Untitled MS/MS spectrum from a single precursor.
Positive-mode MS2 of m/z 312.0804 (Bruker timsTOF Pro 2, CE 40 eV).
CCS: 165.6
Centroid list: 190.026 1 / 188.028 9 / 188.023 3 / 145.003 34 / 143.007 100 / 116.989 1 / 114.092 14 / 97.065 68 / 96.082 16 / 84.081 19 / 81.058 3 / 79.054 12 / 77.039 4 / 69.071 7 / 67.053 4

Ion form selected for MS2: [M+H-NH3]+
Monoisotopic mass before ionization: 328.0990
What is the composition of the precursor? C15H16ClFNO3+
What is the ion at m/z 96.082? C6H10N+
Molecular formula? C15H18ClFN2O3
Q: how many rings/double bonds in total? 7
Molecular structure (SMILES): NC(=O)C1(CNC(=O)Cc2c(F)cccc2Cl)CCOCC1
